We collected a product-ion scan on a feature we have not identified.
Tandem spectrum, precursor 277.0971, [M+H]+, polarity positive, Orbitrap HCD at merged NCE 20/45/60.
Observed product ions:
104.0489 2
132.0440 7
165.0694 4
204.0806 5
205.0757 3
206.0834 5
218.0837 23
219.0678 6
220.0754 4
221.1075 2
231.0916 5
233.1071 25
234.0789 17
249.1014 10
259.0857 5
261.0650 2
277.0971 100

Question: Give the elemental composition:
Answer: C17H12N2O2
Question: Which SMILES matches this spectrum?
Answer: Cn1c(O)c(C2=c3ccccc3=NC2=O)c2ccccc21
Question: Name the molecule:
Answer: Meisoindigo
